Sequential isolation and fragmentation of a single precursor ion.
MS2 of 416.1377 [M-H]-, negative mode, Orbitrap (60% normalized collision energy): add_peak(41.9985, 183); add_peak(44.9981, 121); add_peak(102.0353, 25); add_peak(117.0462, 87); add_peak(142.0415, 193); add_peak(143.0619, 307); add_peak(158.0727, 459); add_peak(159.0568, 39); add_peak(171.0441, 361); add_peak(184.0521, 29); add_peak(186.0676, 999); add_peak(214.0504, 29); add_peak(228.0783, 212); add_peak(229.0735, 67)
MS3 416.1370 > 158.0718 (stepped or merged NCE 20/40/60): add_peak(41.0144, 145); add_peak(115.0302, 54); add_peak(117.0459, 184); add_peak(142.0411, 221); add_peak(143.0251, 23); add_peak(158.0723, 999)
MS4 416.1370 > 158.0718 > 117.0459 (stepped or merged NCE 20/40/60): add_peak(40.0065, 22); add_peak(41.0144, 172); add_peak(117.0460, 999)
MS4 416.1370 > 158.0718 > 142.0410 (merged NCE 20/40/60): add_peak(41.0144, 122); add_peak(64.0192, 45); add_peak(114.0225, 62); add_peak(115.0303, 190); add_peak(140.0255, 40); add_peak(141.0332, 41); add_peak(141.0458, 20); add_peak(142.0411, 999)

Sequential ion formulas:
C22H18N5O4- -(C13H10N2O4)-> C9H8N3- -(C2H3N)-> C7H5N2-
C22H18N5O4- -(C13H10N2O4)-> C9H8N3- -(CH4)-> C8H4N3-
Molecular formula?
C22H19N5O4
What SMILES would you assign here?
CC1(c2cccc(-c3noc(CN4CCc5ccccc5C4=O)n3)c2)NC(=O)NC1=O
